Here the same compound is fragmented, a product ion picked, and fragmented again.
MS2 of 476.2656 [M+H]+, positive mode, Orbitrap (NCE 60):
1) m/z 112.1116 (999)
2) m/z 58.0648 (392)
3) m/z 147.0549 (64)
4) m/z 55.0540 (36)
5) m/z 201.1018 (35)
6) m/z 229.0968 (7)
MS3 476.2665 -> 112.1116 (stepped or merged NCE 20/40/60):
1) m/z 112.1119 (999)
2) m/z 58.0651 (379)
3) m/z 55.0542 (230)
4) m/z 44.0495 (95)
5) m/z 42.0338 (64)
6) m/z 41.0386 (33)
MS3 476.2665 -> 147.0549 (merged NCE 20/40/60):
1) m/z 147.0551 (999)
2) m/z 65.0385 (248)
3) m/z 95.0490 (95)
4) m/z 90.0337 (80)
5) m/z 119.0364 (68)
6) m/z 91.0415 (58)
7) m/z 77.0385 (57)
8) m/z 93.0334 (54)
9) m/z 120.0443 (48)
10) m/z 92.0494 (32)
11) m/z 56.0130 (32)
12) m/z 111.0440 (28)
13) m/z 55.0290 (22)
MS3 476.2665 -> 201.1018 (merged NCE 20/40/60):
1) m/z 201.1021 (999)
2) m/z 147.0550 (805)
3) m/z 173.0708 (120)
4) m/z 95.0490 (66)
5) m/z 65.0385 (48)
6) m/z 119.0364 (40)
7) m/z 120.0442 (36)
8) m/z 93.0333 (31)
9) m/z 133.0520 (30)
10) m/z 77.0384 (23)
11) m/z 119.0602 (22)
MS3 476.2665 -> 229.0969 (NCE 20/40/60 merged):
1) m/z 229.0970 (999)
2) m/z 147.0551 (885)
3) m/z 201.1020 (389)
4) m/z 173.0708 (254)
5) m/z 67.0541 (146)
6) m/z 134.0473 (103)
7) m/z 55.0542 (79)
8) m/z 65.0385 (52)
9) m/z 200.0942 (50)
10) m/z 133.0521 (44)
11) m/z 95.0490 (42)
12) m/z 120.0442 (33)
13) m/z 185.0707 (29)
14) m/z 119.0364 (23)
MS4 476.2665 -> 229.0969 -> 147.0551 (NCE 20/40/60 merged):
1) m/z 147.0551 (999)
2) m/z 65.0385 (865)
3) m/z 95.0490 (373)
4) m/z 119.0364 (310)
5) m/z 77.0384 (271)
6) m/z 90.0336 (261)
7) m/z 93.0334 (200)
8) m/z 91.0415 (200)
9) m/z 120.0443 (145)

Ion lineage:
C27H34N5O3+ -(C20H20N4O3)-> C7H14N+
C27H34N5O3+ -(C19H27N3O2)-> C8H7N2O+
C27H34N5O3+ -(C15H21N3O2)-> C12H13N2O+
C27H34N5O3+ -(C14H21N3O)-> C13H13N2O2+ -(C5H6O)-> C8H7N2O+
FORMULA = C27H33N5O3
SMILES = O=C(CN1CCCCCC1)Nc1cccc(NC(=O)C2CCN(c3nc4ccccc4o3)CC2)c1
